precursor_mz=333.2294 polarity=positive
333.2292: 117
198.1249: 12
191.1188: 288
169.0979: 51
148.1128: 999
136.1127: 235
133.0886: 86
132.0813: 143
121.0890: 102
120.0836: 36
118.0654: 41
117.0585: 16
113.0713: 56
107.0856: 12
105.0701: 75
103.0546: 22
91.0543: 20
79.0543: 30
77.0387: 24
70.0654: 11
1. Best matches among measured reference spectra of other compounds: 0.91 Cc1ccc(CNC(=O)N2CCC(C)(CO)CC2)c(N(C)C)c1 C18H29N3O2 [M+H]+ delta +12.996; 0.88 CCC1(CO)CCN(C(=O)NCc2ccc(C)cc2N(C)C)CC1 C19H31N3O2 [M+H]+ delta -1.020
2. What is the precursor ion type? [M+H]+
3. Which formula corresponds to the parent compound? C18H28N4O2
4. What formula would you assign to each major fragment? 191.1188 C11H15N2O+, 148.1128 C10H14N+, 136.1127 C9H14N+, 132.0813 C9H10N+, 121.0890 C8H11N+
5. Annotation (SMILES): CCC(=O)N1CCC(NC(=O)NCc2ccc(C)cc2N(C)C)C1
6. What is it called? 1-{[2-(dimethylamino)-4-methylphenyl]methyl}-3-(1-propanoylpyrrolidin-3-yl)urea
7. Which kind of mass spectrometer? Bruker timsTOF Pro 2
8. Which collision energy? stepped 20/40/60 eV
9. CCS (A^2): 177.9
